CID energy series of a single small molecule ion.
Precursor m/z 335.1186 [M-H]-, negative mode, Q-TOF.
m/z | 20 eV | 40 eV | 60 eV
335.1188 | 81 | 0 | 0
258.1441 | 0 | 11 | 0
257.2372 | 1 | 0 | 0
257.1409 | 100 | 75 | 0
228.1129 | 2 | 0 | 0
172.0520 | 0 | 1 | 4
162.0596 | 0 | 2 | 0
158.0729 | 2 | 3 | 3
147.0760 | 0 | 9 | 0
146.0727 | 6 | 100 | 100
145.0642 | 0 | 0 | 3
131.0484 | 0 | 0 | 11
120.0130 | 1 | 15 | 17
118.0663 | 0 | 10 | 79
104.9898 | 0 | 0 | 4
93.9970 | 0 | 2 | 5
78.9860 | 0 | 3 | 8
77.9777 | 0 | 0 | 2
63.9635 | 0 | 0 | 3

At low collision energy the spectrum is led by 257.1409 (C14H17N4O-); at high energy, 146.0727 (C8H8N3-) takes over.
{"fragments": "257.1409 C14H17N4O-; 146.0727 C8H8N3-; 120.0130 C3H6NO2S-", "formula": "C15H20N4O3S", "smiles": "Cc1n[nH]c2cc(NC(=O)C3CCCN(S(C)(=O)=O)C3)ccc12"}
